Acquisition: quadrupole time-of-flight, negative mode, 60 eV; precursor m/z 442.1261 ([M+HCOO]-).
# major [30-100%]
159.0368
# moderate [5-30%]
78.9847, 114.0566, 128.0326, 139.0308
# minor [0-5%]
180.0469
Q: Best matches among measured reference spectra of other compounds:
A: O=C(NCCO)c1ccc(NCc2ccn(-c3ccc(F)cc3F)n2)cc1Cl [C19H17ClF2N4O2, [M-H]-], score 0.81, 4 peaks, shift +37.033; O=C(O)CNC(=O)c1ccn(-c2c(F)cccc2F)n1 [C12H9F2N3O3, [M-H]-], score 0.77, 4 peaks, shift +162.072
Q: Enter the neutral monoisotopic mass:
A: 397.1272
Q: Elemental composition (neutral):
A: C18H21F2N3O3S
Q: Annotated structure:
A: C1CC(CS(C)(=O)=O)CCC1NC(=O)c1ccn(-c2ccc(F)cc2F)n1
